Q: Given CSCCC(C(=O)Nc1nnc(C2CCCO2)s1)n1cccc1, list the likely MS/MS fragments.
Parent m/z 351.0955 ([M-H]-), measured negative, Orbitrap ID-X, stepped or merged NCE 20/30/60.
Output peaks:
41.014 6
46.995 72
57.975 16
66.034 40
72.986 5
107.024 57
138.996 15
170.038 28
174.066 55
222.069 58
236.048 13
303.090 62
351.094 100
